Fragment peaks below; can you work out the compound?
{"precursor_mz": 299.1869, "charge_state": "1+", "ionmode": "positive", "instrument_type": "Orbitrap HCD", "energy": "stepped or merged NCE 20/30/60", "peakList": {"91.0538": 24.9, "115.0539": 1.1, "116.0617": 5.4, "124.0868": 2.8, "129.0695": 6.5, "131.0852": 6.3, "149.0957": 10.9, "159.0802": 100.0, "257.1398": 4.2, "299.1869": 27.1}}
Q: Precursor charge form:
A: [M+H]+
Q: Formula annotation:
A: C17H22N4O
Q: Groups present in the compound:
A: amide; benzene ring
Q: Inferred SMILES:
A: CC(C)n1cnnc1CNC(=O)c1ccc2c(c1)CCCC2
